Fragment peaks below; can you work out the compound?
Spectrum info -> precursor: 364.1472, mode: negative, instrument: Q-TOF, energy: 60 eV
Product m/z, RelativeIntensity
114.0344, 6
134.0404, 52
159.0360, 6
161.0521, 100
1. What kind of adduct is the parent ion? [M-H]-
2. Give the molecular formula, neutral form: C21H20FN3O2
3. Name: N-[2-(4-ethylphenyl)ethyl]-N'-(8-fluoroquinolin-3-yl)ethanediamide
4. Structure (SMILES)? CCc1ccc(CCNC(=O)C(=O)Nc2cnc3c(F)cccc3c2)cc1
